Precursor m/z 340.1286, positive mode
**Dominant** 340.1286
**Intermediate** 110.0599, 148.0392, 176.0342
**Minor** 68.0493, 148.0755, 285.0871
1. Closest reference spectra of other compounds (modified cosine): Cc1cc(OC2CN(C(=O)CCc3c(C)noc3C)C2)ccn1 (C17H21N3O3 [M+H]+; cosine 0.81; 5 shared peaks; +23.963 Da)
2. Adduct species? [M+H]+
3. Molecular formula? C18H17N3O4
4. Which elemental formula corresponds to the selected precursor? C18H18N3O4+
5. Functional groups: amide, benzene ring, pyridine
6. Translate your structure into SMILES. Cc1cc(OC2CN(C(=O)Cn3c(=O)oc4ccccc43)C2)ccn1
7. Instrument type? Orbitrap ID-X
8. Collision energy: NCE 20%
